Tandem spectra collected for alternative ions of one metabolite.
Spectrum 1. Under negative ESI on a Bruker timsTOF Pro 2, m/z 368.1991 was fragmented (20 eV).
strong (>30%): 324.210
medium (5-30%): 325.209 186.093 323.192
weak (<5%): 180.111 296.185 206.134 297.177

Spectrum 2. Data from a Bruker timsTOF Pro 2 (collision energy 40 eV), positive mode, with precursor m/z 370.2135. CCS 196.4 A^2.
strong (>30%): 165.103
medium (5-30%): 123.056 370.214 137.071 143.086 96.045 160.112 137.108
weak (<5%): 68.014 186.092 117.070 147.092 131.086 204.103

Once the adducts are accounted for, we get 369.2064 from 368.1991 as [M-H]-; 369.2062 from 370.2135 as [M+H]+.
FORMULA	C21H27N3O3
FRAGMENTS	from the [M+H]+ precursor, 165.103 C9H13N2O+; 143.086 C11H11+; 137.071 C7H9N2O+; 123.056 C6H7N2O+; 96.045 C5H6NO+
SMILES	CCn1cc(C(=O)N2CCC(C(=O)O)(c3ccccc3)CC2)c(C(C)C)n1
